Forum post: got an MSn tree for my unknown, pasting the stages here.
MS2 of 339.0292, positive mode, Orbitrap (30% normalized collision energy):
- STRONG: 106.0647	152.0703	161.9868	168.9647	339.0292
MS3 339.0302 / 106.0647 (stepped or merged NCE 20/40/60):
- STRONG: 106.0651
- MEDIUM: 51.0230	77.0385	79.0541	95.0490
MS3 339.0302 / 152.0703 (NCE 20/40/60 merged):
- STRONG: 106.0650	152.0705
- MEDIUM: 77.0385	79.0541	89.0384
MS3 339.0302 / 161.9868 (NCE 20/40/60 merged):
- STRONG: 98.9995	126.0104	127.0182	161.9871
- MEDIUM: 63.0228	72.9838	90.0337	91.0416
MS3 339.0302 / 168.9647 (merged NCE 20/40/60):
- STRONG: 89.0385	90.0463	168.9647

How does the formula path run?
C15H13Cl2N2O3+, minus C8H5Cl2NO3 gives C7H8N+
C15H13Cl2N2O3+, minus C7H3Cl2NO gives C8H10NO2+
C15H13Cl2N2O3+, minus C9H7NO3 gives C6H6Cl2N+
1. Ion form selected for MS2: [M+H]+
2. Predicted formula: C15H12Cl2N2O3
3. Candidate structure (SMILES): O=C(O)Cc1ccc(NC(=O)Nc2ccc(Cl)cc2Cl)cc1
